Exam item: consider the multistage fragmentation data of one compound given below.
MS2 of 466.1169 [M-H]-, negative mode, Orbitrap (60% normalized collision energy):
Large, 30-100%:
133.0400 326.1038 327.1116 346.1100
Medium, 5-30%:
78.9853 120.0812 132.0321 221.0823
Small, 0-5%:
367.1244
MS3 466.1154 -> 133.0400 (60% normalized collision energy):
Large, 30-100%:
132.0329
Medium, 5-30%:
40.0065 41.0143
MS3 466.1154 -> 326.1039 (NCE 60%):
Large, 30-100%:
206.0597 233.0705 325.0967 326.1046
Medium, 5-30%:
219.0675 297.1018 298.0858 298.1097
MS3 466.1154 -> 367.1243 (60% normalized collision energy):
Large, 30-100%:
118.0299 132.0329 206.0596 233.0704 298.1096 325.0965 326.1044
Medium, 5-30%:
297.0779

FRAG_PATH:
C20H19F3N5O3S- -(CF3NO)-> C19H19N4O2S-
1. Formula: C20H20F3N5O3S
2. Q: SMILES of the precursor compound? CN(c1cccc(CNc2nc(Nc3ccc(O)cc3)ncc2C(F)(F)F)c1)S(C)(=O)=O
